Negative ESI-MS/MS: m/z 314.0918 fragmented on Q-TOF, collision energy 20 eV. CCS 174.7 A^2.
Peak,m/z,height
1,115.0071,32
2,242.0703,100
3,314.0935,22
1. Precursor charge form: [M-H]-
2. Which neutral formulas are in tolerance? C13H18ClN3O4 (+1.6 ppm), C10H19ClFN3O5 (-2.1 ppm), C12H21ClF2NO2P (+7.7 ppm), C9H22N3O5PS (-8.6 ppm), C16H14FN3O3 (-9.0 ppm); 50 CHNOPSFCl formulas within 10 ppm
3. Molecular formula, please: C13H18ClN3O4
4. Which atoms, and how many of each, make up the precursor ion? C13H17ClN3O4-
5. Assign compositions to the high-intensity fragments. 242.0703 C10H13ClN3O2-; 115.0071 C4H4ClN2-
6. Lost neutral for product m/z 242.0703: C3H4O2
7. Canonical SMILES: Cn1cc(Cl)c(C(=O)N(CCC(=O)O)C2CCOCC2)n1
